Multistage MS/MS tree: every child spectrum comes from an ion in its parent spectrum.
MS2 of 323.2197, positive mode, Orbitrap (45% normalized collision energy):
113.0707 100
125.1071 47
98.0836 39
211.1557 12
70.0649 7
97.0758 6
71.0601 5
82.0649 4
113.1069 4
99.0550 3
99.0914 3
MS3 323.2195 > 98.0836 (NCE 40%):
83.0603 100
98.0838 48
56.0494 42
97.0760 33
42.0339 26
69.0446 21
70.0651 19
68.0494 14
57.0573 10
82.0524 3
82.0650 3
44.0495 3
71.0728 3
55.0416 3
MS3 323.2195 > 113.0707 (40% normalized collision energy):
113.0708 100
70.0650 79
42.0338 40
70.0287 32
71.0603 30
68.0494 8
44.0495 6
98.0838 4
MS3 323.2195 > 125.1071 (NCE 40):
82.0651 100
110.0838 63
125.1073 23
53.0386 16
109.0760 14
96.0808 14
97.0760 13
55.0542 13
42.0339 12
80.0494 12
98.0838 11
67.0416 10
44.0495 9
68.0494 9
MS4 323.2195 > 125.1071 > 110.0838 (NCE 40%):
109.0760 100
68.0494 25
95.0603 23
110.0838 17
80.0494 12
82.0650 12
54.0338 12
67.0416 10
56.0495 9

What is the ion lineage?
C15H27N6O2+ -(C10H17N4O2)-> C5H10N2+
C15H27N6O2+ -(C10H18N4O)-> C5H9N2O+
C15H27N6O2+ -(C8H14N4O2)-> C7H13N2+ -(CH3)-> C6H10N2+
Question: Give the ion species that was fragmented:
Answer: [M+H]+
Question: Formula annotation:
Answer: C15H26N6O2
Question: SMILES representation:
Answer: CC(C)c1nc(CN2CCN(CCN3CCNC3=O)CC2)no1
